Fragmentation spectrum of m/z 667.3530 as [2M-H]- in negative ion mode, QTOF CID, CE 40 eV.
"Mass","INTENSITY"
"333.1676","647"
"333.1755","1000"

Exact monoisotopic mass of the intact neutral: 334.1794. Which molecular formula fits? C20H22N4O.
